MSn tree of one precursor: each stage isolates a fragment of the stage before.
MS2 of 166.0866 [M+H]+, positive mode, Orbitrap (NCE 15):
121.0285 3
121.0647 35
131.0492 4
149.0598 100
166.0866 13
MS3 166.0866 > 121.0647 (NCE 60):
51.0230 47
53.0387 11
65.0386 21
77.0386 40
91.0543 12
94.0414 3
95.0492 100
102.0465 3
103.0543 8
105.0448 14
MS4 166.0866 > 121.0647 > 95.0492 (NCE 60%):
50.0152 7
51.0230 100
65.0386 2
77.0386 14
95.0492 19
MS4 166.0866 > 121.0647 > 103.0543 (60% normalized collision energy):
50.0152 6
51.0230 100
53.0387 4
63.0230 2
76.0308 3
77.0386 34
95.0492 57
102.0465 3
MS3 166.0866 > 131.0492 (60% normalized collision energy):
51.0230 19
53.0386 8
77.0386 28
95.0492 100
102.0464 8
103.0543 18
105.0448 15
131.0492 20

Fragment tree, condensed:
C9H12NO2+ -(CH3NO)-> C8H9O+ -(C2H2)-> C6H7O+
C9H12NO2+ -(CH3NO)-> C8H9O+ -(H2O)-> C8H7+
C9H12NO2+ -(H5NO)-> C9H7O+
Formula	C9H11NO2
Name	2-ETHOXYBENZAMIDE
Smiles	O(CC)c1ccccc1C(N)=O
